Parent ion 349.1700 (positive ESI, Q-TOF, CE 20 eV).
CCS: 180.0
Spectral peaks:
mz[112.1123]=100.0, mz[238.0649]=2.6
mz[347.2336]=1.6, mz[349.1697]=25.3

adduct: [M+H]+
neutral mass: 348.1620
formula: C17H24N4O2S
fragments: 112.1123 C7H14N+
name: N-[1-(2-methanesulfonylphenyl)-1H-pyrazol-4-yl]-5-methylazepan-4-amine
smiles: CC1CCNCCC1Nc1cnn(-c2ccccc2S(C)(=O)=O)c1
